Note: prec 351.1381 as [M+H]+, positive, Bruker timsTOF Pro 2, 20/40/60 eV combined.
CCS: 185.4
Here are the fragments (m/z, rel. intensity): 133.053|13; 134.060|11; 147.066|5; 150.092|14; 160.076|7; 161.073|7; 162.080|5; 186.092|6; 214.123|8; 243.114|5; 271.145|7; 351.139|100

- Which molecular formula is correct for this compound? C17H22N2O4S
- What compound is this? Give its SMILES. Cc1ccc2oc(C(=O)N(C)C3CCCCC3S(C)(=O)=O)cc2n1
